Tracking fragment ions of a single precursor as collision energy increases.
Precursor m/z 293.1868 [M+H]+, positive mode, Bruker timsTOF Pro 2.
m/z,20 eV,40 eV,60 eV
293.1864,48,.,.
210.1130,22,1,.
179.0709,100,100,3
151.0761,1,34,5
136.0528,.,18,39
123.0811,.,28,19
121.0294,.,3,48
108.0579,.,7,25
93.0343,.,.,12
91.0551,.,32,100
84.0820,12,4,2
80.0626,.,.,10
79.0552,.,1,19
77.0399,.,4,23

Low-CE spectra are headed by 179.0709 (C10H11O3+); high-CE spectra are headed by 91.0551 (C7H7+).
1. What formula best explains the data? C16H24N2O3
2. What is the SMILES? COc1cc(C(=O)N(C)C2CCNCC2)cc(OC)c1C
